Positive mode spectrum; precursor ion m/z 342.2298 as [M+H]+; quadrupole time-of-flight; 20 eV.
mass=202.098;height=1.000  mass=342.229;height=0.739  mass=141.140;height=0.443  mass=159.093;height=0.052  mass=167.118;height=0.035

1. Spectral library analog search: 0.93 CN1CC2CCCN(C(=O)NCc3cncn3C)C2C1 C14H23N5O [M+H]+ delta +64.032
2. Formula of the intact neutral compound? C19H27N5O
3. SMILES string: CN1CCC2(CCN(C(=O)NCCc3nn(C)c4ccccc34)C2)C1
